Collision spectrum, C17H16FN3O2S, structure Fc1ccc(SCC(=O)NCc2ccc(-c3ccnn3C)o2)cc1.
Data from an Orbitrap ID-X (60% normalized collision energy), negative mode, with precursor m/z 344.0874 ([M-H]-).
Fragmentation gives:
(41.9983 10) CNO-
(95.0302 21) C6H4F-
(110.0412 2)
(127.0024 100) C6H4FS-
(141.0182 6) C7H6FS-
